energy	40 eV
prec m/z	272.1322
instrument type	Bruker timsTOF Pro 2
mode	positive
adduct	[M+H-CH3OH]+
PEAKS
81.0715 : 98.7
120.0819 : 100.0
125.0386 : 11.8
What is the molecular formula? C14H25NO4S
SMILES: COC1CCC2OCCN(S(=O)(=O)CC3CCC3)C2C1
